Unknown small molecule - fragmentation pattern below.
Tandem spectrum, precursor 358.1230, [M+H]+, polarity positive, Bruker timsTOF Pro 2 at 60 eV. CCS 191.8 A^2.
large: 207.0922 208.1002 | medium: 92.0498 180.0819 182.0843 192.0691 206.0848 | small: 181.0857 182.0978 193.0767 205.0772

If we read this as [M+H]+, the neutral should be 358.1230 - 1.0073 = 357.1157 Da.
At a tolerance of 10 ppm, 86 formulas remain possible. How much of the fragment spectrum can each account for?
C13H14F3N7O2 -1.1 ppm, 100%
C9H21FN7O3PS +2.5 ppm, 100%
C18H19N3O3S +2.8 ppm, 100%
C17H21ClFNO4 +3.9 ppm, 100%
C16H21FNO5P +4.4 ppm, 100%
Peak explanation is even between C18H19N3O3S and C13H14F3N7O2. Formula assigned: C18H19N3O3S (+2.8 ppm, RDBE 11).
Given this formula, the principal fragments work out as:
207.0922 C14H11N2+, loss of C4H9NO3S
193.0767 C13H9N2+, loss of C5H11NO3S
Pretty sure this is Cc1ccc2nc(-c3cccc(S(=O)(=O)N4CCOCC4)c3)cn2c1 - formula checks out as C18H19N3O3S.
